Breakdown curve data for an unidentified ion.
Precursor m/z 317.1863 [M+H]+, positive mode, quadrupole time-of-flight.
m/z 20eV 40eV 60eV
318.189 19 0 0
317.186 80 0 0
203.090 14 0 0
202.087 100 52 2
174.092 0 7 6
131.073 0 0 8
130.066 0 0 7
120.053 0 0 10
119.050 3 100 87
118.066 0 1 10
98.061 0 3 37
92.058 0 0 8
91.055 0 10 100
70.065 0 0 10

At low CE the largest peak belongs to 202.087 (C12H12NO2+); by high CE, 91.055 (C7H7+) is largest.
- What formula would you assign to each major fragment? 202.087 C12H12NO2+, 119.050 C8H7O+, 98.061 C5H8NO+, 91.055 C7H7+
- What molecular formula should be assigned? C18H24N2O3
- Please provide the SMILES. CC1CN(C(=O)c2cccc(CN3CCCC3=O)c2)CCCO1
